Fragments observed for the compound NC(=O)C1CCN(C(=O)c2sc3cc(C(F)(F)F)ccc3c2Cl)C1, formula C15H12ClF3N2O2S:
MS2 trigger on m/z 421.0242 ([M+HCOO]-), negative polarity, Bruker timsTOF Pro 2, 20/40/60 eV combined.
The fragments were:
strong (>30%): 234.9595 [C9H3ClF3S-]
medium (5-30%): 139.0512 [C6H7N2O2-] 375.0184 [C15H11ClF3N2O2S-]
Collision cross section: 189.7
